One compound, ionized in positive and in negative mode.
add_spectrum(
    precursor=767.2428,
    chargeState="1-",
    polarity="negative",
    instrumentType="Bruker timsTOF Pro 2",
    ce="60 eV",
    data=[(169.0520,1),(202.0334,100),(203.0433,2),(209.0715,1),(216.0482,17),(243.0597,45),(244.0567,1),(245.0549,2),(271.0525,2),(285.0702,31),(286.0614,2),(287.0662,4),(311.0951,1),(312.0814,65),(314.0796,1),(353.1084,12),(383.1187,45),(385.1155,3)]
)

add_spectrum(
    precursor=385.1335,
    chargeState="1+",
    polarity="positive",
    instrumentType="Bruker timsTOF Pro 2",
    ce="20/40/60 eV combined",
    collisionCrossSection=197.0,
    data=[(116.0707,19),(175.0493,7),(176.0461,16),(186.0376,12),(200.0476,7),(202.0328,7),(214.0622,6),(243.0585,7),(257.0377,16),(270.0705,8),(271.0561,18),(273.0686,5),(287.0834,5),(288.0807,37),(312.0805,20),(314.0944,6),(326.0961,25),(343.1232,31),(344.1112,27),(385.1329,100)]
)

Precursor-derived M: 384.1250 from 767.2428 as [2M-H]-; 384.1262 from 385.1335 as [M+H]+.
Formula: C19H20N4O3S
Fragments: from the [M+H]+ precursor, 343.1232 C17H19N4O2S+; 326.0961 C17H16N3O2S+; 312.0805 C16H14N3O2S+; 288.0807 C14H14N3O2S+; 176.0461 C8H6N3O2+
Smiles: C1C(NC(=O)c2cc(-c3cc(C)sc3C)nc3onc(C)c23)CN1C(C)=O
